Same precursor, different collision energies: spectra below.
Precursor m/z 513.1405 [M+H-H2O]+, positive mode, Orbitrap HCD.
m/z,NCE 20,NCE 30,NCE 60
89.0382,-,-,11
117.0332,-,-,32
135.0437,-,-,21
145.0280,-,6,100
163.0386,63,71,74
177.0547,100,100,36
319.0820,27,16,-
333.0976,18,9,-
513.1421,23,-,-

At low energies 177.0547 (C10H9O3+) dominates the spectrum; 145.0280 (C9H5O2+) does so at high energies.
Q: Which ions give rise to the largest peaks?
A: 333.0976 C17H17O7+, 319.0820 C16H15O7+, 177.0547 C10H9O3+, 163.0386 C9H7O3+, 145.0280 C9H5O2+, 135.0437 C8H7O2+, 117.0332 C8H5O+, 89.0382 C7H5+
Q: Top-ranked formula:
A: C26H26O12
Q: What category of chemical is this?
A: Organic oxygen compounds / Organooxygen compounds
Q: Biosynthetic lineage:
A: Shikimates and Phenylpropanoids / Phenylpropanoids (C6-C3) / Cinnamic acids and derivatives
Q: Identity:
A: 4-Caffeoyl-5-feruloylquinic acid
Q: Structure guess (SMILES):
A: COc1cc(C=CC(=O)OC2CC(O)(C(=O)O)CC(O)C2OC(=O)C=Cc2ccc(O)c(O)c2)ccc1O
